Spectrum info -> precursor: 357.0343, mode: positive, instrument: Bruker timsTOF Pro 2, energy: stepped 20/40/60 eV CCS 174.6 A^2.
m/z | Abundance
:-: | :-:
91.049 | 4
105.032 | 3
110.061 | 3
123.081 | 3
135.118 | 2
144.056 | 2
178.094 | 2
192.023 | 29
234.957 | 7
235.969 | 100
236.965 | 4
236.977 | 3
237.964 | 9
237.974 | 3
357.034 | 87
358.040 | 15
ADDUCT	[M+Na]+
FORMULA	C15H14N2O3S2
FRAGMENTS	235.969 C7H5N2NaO2S2+
SMILES	COc1cccc(CS(=O)Cc2noc(-c3ccsc3)n2)c1
